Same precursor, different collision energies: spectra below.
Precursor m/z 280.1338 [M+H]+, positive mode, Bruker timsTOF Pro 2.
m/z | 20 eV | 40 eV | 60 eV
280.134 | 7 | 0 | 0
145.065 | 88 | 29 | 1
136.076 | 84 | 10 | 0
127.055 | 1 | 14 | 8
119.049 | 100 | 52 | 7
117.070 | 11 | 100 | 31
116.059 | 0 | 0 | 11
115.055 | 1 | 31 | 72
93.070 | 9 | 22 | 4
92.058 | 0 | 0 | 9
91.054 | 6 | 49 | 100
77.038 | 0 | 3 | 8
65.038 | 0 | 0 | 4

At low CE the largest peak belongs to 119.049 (C8H7O+); by high CE, 91.054 (C7H7+) is largest.
Major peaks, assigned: 145.065 C10H9O+, 136.076 C8H10NO+, 127.055 C10H7+, 119.049 C8H7O+, 117.070 C9H9+, 115.055 C9H7+, 93.070 C7H9+, 91.054 C7H7+. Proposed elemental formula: C18H17NO2. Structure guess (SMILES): Cc1ccccc1C(=O)NCCc1cc2ccccc2o1.
